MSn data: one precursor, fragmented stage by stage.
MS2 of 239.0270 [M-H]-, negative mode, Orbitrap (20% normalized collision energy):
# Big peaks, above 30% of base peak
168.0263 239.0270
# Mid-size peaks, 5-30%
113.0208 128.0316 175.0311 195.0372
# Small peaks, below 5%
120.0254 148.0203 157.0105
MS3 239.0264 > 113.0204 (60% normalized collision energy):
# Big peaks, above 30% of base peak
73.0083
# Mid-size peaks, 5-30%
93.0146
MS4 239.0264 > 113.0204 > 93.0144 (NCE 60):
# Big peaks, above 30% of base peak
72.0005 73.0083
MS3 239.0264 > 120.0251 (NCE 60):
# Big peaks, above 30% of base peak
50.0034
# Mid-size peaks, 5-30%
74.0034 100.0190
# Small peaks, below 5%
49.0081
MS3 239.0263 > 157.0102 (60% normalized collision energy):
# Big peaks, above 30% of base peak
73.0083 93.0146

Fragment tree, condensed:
C10H5F2N2O3- -(C4H2N2O3)-> C6H3F2- -(FH)-> C6H2F-
Q: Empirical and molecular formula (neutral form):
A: C10H6F2N2O3
Q: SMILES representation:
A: O=C(O)c1nn(-c2ccc(F)cc2F)cc1O
